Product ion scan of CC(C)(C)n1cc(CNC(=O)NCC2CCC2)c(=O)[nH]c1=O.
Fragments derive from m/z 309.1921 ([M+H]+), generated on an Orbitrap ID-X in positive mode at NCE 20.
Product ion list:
mz:125.0344 int:45
mz:142.0610 int:9
mz:181.0971 int:100
mz:198.1236 int:10
